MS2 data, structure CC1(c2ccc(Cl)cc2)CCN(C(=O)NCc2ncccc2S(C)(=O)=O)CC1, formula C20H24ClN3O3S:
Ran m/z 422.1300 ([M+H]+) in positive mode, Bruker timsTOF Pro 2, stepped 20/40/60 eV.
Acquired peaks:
108.0448 73
115.0547 26
116.0621 29
125.0156 40
151.0311 144
165.0469 28
170.0273 665
194.0737 51
210.1048 906
213.0333 999
236.0839 73
422.1303 237
